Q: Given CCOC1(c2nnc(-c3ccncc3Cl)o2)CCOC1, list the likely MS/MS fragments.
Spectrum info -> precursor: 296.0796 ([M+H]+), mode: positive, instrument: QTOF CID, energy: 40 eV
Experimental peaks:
big peaks [above 30% of base peak]: 91.042,119.025 [C6H3N2O+],126.011,155.001,182.012 [C7H5ClN3O+]. mid-size peaks [5-30%]: 87.045 [C4H7O2+],139.006. small peaks [below 5%]: 76.019 [C5H2N+],92.036,99.000,99.995,111.996 [C5H3ClN+],113.004,137.035 [C6H5N2O2+].
CCS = 173.1
